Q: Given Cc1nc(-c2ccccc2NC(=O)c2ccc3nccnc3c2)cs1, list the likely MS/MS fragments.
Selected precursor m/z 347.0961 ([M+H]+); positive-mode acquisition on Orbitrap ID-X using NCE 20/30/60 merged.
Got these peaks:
157.0393 | 100.0 (C9H5N2O+)
347.0947 | 46.2 (C19H15N4OS+)
157.0510 | 26.4
329.0852 | 19.1 (C19H13N4S+)
147.0549 | 18.0
129.0443 | 5.4 (C8H5N2+)
91.0538 | 4.4
